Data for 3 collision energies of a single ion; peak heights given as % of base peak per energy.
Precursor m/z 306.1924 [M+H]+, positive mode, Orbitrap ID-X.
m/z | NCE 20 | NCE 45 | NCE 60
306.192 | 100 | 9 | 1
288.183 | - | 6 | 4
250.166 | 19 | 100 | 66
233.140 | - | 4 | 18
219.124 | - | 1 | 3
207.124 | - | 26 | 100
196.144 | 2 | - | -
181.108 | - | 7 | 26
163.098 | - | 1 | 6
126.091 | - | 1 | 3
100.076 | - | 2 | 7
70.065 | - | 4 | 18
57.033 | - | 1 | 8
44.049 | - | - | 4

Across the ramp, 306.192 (C15H24N5O2+) is the base peak at the low end and 207.124 (C10H15N4O+) at the high end.
Formula: C15H23N5O2. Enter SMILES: CCC(=O)N1CCN(c2cc(N3CCOCC3)cnn2)CC1.
